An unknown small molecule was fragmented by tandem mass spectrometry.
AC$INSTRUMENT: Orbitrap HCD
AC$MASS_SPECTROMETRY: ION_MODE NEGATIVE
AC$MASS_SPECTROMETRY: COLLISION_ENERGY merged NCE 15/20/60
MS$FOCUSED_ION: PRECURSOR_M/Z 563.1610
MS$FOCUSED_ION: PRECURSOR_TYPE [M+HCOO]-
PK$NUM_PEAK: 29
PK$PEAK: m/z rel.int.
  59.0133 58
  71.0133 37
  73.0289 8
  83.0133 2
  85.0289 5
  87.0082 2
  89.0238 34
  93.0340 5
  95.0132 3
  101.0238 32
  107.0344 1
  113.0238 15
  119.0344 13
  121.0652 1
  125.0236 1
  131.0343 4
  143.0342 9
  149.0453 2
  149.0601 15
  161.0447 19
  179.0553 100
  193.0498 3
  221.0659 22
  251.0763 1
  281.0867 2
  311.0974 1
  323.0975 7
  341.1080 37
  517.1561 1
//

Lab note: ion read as [M+HCOO]-, so M = 563.1610 - 44.9982 = 518.1628 Da.
247 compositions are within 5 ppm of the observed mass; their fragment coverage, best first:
C25H20F2N8O3 +0.3 ppm, 100%
C16H31N4O13P +0.5 ppm, 100%
C20H26N10O3S2 -0.5 ppm, 100%
C22H30O14 -1.5 ppm, 100%
Coverage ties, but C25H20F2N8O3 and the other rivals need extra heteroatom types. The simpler C22H30O14 is right (-1.5 ppm; RDBE 8).
Proposed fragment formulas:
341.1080 C12H21O11-, loss of C11H10O5
221.0659 C8H13O7-, loss of C15H18O9
179.0553 C6H11O6-, loss of C17H20O10
161.0447 C6H9O5-, loss of C17H22O11
113.0238 C5H5O3-, loss of C18H26O13; hexuronic-acid or hexose ring fragment
101.0238 C4H5O3-, loss of C19H26O13
89.0238 C3H5O3-, loss of C20H26O13
71.0133 C3H3O2-, loss of C20H28O14
59.0133 C2H3O2-, loss of C21H28O14; acetate or sugar cross-ring ion
Substructure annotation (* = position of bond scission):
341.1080 *OC1OC(COC2OC(CO)C(O)C(O)C2O)C(O)C(O)C1O
221.0659 *OC(*)COC1OC(CO)C(O)C(O)C1O
179.0553 *OC1OC(CO)C(O)C(O)C1O
161.0447 *C1OC(CO)C(O)C(O)C1O
Identify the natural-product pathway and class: Terpenoids; Monoterpenoids; Secoiridoid monoterpenoids
Give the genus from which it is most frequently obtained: Gentiana
Identified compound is 6'-O-beta-D-Glucosylgentiopicroside; C22H30O14; C1(O)C(OC2OC=C3C(=O)OCC=C3C2C=C)OC(COC2OC(CO)C(O)C(O)C2O)C(O)C1O
